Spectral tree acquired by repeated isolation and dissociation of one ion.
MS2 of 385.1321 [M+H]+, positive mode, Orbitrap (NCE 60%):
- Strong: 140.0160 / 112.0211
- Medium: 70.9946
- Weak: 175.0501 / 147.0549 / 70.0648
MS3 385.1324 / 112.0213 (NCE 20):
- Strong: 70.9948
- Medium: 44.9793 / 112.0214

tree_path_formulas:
C19H21N4O3S+, minus C14H15N3O3 gives C5H6NS+
{"formula": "C19H20N4O3S", "smiles": "COc1ccc(-c2noc(C3CCCN3C(=O)c3sc(C)nc3C)n2)cc1", "name": "5-[1-(2,4-DIMETHYL-1,3-THIAZOLE-5-CARBONYL)PYRROLIDIN-2-YL]-3-(4-METHOXYPHENYL)-1,2,4-OXADIAZOLE"}
